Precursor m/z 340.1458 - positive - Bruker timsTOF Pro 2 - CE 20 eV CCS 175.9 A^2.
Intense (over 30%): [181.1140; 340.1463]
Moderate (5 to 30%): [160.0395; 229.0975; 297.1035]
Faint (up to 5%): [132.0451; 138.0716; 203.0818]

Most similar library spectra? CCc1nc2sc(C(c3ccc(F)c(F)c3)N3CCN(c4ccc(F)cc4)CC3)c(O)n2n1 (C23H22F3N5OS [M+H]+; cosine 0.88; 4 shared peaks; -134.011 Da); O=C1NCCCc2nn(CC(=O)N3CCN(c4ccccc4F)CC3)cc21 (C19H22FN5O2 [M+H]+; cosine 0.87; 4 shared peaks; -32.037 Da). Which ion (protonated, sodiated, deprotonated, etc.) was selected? [M+H]+. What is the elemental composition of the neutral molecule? C19H18FN3O2. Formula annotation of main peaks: 229.0975 C13H13N2O2+, 181.1140 C10H14FN2+, 160.0395 C9H6NO2+. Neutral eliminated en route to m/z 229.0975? C6H6FN. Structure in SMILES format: O=C(Cc1noc2ccccc12)N1CCN(c2ccc(F)cc2)CC1. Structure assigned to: 2-(1,2-benzoxazol-3-yl)-1-[4-(4-fluorophenyl)piperazin-1-yl]ethan-1-one.
